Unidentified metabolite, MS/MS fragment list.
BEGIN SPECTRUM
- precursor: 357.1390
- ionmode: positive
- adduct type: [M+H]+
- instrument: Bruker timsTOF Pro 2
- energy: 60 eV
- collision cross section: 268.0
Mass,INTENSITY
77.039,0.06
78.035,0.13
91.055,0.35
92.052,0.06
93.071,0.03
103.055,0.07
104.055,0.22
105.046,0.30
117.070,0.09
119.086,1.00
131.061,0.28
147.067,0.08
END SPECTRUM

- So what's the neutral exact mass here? 356.1307
- Looking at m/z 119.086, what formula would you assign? C9H11+
- Provide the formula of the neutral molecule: C18H20N4O2S
- Which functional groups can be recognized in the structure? benzene ring; pyridine
- Which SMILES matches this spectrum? CCn1c(-c2ccccn2)nnc1S(=O)(=O)Cc1ccc(C)c(C)c1
